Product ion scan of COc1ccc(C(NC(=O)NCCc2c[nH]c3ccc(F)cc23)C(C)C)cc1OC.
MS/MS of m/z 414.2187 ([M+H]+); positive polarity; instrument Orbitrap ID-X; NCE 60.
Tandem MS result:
(55.0542; 14); (72.0807; 15); (91.0542; 2); (107.0492; 2); (121.0649; 2); (124.0519; 4); (136.0520; 18); (138.0676; 23); (139.0754; 6); (151.0754; 100); (161.0962; 4); (162.0714; 34); (165.0912; 8); (178.0991; 4); (193.1223; 14)
